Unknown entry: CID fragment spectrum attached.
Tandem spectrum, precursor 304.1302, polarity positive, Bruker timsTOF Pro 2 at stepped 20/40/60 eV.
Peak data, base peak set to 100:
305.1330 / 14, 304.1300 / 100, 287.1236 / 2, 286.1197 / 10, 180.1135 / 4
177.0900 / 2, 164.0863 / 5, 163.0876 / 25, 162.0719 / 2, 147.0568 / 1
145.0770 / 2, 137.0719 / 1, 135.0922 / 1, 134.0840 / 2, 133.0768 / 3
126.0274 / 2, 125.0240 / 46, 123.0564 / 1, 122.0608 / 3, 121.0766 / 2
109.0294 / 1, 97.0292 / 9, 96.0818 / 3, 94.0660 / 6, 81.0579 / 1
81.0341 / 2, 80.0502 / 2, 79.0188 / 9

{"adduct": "[M+H]+", "formula": "C15H17N3O4", "smiles": "c1nc(C)nc(C(C)C)c1C(=O)NCc1ccc(C(=O)O)o1"}
